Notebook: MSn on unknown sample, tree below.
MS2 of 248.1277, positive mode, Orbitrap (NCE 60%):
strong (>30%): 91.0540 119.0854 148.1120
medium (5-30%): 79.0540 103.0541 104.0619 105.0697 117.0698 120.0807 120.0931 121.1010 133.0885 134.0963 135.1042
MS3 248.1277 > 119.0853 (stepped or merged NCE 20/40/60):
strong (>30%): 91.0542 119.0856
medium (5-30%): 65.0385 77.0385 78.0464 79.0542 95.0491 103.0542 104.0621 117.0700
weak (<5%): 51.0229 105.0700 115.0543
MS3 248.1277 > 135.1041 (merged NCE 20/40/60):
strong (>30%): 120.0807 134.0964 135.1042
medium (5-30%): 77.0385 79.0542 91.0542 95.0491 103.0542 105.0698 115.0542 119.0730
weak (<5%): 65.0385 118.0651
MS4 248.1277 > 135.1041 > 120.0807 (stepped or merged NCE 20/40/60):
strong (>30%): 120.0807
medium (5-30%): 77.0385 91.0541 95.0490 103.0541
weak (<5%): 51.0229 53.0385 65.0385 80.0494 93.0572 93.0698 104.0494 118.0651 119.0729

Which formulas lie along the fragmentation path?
C14H18NO3+ -(C5H7NO3)-> C9H11+
C14H18NO3+ -(C5H5O3)-> C9H13N+ -(CH3)-> C8H10N+
Adduct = [M+H]+
Formula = C14H17NO3
Smiles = Cc1cc(C)c(N2CC(C(=O)O)CC2=O)c(C)c1
